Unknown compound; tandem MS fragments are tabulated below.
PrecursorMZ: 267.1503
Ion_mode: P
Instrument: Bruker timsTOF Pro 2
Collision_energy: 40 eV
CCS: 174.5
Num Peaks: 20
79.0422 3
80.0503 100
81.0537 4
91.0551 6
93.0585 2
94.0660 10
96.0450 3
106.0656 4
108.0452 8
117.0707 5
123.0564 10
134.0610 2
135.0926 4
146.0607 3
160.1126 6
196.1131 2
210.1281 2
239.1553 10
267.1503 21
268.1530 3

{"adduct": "[M+H]+", "precursor_ion": "C17H19N2O+", "fragments": "239.1553 C16H19N2+, 123.0564 C6H7N2O+, 108.0452 C6H6NO+, 94.0660 C6H8N+, 80.0503 C5H6N+", "formula": "C17H18N2O", "rdbe": "10", "groups": "amide, benzene ring, pyridine, piperidine", "smiles": "O=C(c1ccncc1)N1CCC(c2ccccc2)CC1"}
